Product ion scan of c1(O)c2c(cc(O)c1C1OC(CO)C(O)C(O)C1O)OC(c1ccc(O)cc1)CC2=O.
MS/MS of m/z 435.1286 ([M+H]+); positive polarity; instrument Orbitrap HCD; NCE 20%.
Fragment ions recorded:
195.0285, 87
219.0289, 23
261.0396, 37
273.0762, 8
279.0504, 14
285.0760, 90
297.0751, 45
315.0863, 69
339.0863, 100
351.0862, 46
363.0856, 17
369.0968, 10
381.0969, 31
399.1075, 41
